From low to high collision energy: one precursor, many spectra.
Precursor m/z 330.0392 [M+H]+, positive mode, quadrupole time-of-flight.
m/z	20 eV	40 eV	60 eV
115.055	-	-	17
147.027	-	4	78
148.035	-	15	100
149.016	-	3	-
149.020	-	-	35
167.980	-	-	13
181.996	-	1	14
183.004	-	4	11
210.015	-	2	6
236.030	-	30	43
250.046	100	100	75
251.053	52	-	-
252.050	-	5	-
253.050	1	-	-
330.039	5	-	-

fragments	250.046 C13H13ClNS+; 236.030 C12H11ClNS+
formula	C14H16ClNO2S2
smiles	Cc1sc(C(C)(C)S(C)(=O)=O)nc1-c1ccc(Cl)cc1
